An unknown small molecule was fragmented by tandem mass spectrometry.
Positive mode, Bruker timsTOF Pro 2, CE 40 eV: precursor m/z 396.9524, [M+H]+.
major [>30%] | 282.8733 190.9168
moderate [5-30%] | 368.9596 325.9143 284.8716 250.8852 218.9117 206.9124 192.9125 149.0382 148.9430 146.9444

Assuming [M+H]+, what neutral mass results? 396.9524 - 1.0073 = 395.9451 Da.
The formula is C11H13BrN2O5S2 (+0.5 ppm, RDBE 6).
Fragment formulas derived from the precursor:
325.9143 C8H9BrNO4S2+, loss of C3H5NO
282.8733 C6H4BrO4S2+, loss of C5H10N2O
206.9124 C5H4BrO2S+, loss of C6H10N2O3S
190.9168 C5H4BrOS+, loss of C6H10N2O4S
149.0382 C4H9N2O2S+, loss of C7H5BrO3S
Bond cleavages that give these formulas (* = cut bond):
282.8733 *S(=O)(=O)c1sc(C(=O)OC)cc1Br
206.9124 *OC(=O)c1cc(Br)c(*)s1
190.9168 *C(=O)c1cc(Br)c(*)s1
Everything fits COC(=O)c1cc(Br)c(S(=O)(=O)N2CCNC(=O)C2C)s1, a C11H13BrN2O5S2 molecule.
